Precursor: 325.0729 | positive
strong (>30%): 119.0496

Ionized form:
[M+H]+
Neutral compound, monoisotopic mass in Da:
324.0666
Formulas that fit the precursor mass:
C9H17N4O5PS (-0.3 ppm), C11H10ClFN8O (+1.9 ppm), C19H8N4O2 (+2.8 ppm), C18H13ClN2O2 (-2.9 ppm), C12H18Cl2F4O (-4.5 ppm); 49 CHNOPSFCl formulas within 5 ppm
Molecular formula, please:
C18H13ClN2O2
Total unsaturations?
13
Which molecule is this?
6-chloro-3-phenyl-4-pyridazinyl 4-methylbenzoate
What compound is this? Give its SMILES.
Cc1ccc(C(=O)Oc2cc(Cl)nnc2-c2ccccc2)cc1
Instrument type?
Orbitrap ID-X
Collision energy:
NCE 20%
